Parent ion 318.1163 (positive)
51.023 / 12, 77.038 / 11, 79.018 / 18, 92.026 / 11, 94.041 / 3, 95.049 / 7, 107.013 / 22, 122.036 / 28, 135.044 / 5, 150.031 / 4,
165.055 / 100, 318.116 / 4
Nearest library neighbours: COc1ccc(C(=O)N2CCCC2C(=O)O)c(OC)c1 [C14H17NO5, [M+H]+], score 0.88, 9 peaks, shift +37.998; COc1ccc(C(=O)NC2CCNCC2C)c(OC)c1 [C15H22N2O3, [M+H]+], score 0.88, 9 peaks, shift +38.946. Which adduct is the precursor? [M+H]+. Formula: C17H19NO3S. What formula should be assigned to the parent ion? C17H20NO3S+. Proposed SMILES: COc1ccc(C(=O)NCC2(c3ccsc3)CC2)c(OC)c1. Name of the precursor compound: 2,4-dimethoxy-N-{[1-(thiophen-3-yl)cyclopropyl]methyl}benzamide. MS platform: Orbitrap ID-X, MSn scans merged into one pseudo-MS2. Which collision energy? merged NCE 20/30/40/60.
